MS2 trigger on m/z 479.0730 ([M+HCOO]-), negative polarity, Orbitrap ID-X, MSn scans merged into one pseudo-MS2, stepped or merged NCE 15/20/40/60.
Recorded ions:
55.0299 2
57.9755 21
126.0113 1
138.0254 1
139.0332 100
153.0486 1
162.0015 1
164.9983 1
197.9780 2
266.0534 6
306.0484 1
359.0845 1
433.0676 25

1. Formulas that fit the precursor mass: C15H15Cl2F3N8 (-0.2 ppm), C18H19ClN6OS2 (-0.5 ppm), C17H23ClF4O2S2 (-3.7 ppm), C15H17ClF6N4S (-4.3 ppm), C18H22Cl2FN2O3P (+4.3 ppm); 170 CHNOPSFCl formulas within 5 ppm
2. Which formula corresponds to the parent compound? C18H19ClN6OS2
3. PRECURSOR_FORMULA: C19H20ClN6O3S2-
4. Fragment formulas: 433.0676 C18H18ClN6OS2-; 139.0332 C6H7N2S-; 57.9755 CNS-
5. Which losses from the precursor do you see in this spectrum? CH2O2 (formic acid from the adduct) to 433.0676
6. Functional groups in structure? amide, thioether, benzene ring, pyrimidine, aryl chloride
7. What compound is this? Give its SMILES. Cc1cc(C)nc(SCc2nnc(SCC(=O)Nc3cccc(Cl)c3)n2C)n1
